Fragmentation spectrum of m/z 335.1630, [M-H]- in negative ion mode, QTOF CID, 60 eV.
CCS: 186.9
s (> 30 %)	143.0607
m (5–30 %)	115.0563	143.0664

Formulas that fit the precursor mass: C18H20N6O (+1.2 ppm), C16H30FO2PS (+4.3 ppm), C20H26F2S (-6.1 ppm); 41 CHNOPSFCl formulas within 10 ppm
Give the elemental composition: C18H20N6O
Assigned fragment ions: 143.0607 C9H7N2-
Connectivity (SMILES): O=C(NCc1nnc2n1CCCCC2)c1cc(-c2ccccc2)[nH]n1
